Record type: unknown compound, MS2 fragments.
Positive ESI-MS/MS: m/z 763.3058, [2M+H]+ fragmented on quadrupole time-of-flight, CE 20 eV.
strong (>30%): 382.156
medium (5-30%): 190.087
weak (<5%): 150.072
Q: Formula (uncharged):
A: C21H20FN3O3
Q: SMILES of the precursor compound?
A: Cc1c(F)ccc2[nH]c(C(=O)NC(C)c3cccc(N4CCOC4=O)c3)cc12
